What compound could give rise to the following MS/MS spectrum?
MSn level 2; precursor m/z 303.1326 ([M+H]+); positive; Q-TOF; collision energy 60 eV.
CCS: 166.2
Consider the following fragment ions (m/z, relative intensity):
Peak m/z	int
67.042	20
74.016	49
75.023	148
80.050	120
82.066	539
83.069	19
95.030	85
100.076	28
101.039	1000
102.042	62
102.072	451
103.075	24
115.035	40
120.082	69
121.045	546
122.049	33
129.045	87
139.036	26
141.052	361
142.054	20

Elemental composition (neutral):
C14H17F3N2O2
Which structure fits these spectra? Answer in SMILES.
CC(NC(=O)N1CC(F)CC1CO)c1ccc(F)cc1F
